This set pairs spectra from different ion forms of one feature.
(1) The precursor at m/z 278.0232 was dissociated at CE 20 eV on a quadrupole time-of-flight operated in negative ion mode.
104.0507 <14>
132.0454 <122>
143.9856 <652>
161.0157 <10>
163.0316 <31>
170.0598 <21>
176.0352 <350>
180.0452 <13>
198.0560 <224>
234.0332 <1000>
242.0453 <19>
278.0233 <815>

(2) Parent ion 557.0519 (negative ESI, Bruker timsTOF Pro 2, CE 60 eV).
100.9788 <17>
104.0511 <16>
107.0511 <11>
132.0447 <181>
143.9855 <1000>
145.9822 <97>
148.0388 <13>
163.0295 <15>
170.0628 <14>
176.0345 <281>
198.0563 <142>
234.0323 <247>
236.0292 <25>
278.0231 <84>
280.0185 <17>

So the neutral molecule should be 279.0305 from 278.0232 as [M-H]-; 279.0296 from 557.0519 as [2M-H]-.
{"formula": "C13H10ClNO4", "fragments": "from the [2M-H]- precursor, 234.0323 C12H9ClNO2-, 198.0563 C12H8NO2-, 176.0345 C9H6NO3-, 143.9855 C5H3ClNO2-, 132.0447 C8H6NO-", "smiles": "O=C(O)c1cccc(CNC(=O)c2ccc(Cl)o2)c1"}
